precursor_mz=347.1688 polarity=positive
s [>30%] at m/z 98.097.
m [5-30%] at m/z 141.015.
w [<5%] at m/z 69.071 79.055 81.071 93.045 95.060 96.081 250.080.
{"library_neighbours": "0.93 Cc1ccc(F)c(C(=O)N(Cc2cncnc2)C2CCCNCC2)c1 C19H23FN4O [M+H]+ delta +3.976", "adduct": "[M+H]+", "formula": "C18H20F2N4O", "precursor_ion": "C18H21F2N4O+", "fragments": "250.080 C12H10F2N3O+; 141.015 C7H3F2O+; 98.097 C6H12N+; 81.071 C6H9+", "groups": "amide, secondary amine, benzene ring, pyrimidine, aryl fluoride", "smiles": "c1ncncc1CN(C(=O)c1cccc(F)c1F)C1CCCNCC1", "instrument": "Bruker timsTOF Pro 2", "collision_energy": "40 eV", "ccs": "181.4"}
